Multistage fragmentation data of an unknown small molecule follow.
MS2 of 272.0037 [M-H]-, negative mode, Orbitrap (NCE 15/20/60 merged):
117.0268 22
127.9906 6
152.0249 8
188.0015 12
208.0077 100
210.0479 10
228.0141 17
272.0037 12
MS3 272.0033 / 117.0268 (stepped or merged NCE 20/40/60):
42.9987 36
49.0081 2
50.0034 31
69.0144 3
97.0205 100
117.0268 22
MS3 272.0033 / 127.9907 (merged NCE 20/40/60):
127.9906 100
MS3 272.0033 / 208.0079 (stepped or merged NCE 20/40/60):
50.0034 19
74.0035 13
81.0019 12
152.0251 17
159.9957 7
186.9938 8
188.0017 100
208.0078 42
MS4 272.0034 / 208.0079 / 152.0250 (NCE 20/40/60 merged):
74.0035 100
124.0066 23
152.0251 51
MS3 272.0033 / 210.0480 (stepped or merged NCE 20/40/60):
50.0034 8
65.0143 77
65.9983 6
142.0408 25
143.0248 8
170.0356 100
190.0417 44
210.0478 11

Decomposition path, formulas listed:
C10H5ClF2N3O2-, minus C6H2ClNO2 gives C4H3F2N2-
C10H5ClF2N3O2-, minus CHFO2 gives C9H4ClFN3-, minus ClFH2 gives C9H2N3-
Based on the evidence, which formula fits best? C10H6ClF2N3O2
Identify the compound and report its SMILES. O=C(O)c1cnn(-c2ncccc2Cl)c1C(F)F
